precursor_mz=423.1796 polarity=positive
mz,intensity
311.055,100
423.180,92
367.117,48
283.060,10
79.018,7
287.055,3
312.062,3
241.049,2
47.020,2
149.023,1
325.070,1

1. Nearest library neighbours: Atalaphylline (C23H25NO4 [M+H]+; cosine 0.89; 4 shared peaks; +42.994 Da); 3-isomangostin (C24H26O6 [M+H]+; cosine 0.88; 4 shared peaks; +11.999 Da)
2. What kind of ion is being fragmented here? [M+H]+
3. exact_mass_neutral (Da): 422.1729
4. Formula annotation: C25H26O6
5. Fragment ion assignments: 367.117 C21H19O6+, 311.055 C17H11O6+, 283.060 C16H11O5+
6. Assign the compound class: Flavonoids
7. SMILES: CC(C)=CCc1cc(-c2cc(=O)c3c(O)cc(O)c(CC=C(C)C)c3o2)cc(O)c1O
8. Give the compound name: Epimedokoreanin B
9. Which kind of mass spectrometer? Orbitrap ID-X
10. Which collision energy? NCE 20/45/60 merged
